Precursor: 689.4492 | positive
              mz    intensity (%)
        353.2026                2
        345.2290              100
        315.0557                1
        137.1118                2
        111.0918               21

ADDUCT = [2M+H]+
FORMULA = C19H28N4O2
SMILES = Cc1cccc(OCC(C)NC(=O)NC(C)c2c(C)nn(C)c2C)c1
INSTRUMENT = Bruker timsTOF Pro 2
COLLISION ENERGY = 20 eV
CCS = 267.4
